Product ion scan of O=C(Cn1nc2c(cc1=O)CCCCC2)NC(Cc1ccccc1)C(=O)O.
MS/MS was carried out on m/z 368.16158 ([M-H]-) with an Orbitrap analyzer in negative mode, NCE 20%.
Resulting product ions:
118.06531 (26), 147.04396 (80), 163.08650 (38), 164.07037 (204), 175.08627 (85), 177.10191 (28), 190.04950 (22), 205.09662 (35), 368.15906 (999)
